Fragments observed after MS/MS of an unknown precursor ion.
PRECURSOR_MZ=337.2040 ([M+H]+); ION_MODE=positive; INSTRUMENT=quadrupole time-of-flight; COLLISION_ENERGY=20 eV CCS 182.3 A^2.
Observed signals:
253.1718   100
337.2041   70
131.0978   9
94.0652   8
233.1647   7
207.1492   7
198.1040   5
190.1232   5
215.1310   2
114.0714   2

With [M+H]+ as the ion type, we get M = 337.2040 - 1.0073 = 336.1967.
Taking C17H25FN4O2 from the 27 candidates at 10 ppm (+1.7 ppm error, RDBE 7).
Fragment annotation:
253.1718 C14H22FN2O+, loss of C3H4N2O
233.1647 C14H21N2O+, loss of C3H5FN2O
207.1492 C12H19N2O+, loss of C5H7FN2O
131.0978 C6H12FN2+, loss of C11H14N2O2
94.0652 C6H8N+, loss of C11H18FN3O2
Substructure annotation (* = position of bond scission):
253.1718 *CN1CC(F)CC1CNC(=O)CC1=CCCCC1
233.1647 *CN1CC(*)CC1CNC(=O)CC1=CCCCC1
131.0978 *CN1CC(F)CC1CN*
The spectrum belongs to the C17H25FN4O2 compound Cc1nc(CN2CC(F)CC2CNC(=O)CC2=CCCCC2)no1.
No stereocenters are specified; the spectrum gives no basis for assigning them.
